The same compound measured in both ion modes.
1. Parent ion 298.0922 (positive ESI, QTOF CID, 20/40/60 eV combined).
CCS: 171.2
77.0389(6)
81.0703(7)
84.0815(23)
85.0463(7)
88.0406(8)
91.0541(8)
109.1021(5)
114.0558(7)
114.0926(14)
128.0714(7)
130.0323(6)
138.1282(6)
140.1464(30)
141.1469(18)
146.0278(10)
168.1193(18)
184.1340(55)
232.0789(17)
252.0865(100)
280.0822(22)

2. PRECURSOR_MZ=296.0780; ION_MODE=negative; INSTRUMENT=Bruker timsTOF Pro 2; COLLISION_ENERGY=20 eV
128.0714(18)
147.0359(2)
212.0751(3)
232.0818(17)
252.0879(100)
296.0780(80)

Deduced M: 297.0849 from 298.0922 as [M+H]+, 297.0853 from 296.0780 as [M-H]-.
1. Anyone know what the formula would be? C11H17F2NO4S
2. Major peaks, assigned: from the [M-H]- precursor, 252.0879 C10H16F2NO2S-; 232.0818 C10H15FNO2S-; 212.0751 C10H14NO2S-; 128.0714 C6H10NO2-
3. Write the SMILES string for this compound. O=C(O)C1CCCN(S(=O)(=O)CC2CC(F)(F)C2)C1
